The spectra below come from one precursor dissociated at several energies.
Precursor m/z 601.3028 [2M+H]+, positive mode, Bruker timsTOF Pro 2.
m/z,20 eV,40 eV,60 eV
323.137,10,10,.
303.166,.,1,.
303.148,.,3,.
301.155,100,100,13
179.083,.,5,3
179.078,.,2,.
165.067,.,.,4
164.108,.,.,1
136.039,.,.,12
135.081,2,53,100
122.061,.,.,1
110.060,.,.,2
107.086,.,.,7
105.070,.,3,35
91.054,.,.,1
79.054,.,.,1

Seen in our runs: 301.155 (C17H21N2O3+) tops the low-energy scan, 135.081 (C9H11O+) tops the high-energy scan.
1. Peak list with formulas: 301.155 C17H21N2O3+; 136.039 C7H6NO2+; 135.081 C9H11O+; 105.070 C8H9+
2. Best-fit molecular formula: C17H20N2O3
3. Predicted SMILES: COc1ccc(C)cc1CN(C)C(=O)c1ccn(C)c(=O)c1
